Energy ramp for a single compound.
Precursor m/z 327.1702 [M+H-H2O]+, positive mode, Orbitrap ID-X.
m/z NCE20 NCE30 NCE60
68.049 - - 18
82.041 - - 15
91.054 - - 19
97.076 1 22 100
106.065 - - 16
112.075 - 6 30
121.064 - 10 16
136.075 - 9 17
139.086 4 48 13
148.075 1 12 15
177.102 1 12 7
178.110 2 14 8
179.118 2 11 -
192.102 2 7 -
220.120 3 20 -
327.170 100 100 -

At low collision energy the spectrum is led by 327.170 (C19H23N2O3+); at high energy, 97.076 (C5H9N2+) takes over.
Fragments: 220.120 C12H16N2O2+, 179.118 C10H15N2O+, 178.110 C10H14N2O+, 177.102 C10H13N2O+, 148.075 C9H10NO+, 139.086 C7H11N2O+, 136.075 C8H10NO+, 121.064 C8H9O+
Formula: C19H24N2O4
Smiles: c1(OCC(=O)N2CCN(CC(O)c3ccco3)CC2)ccccc1C
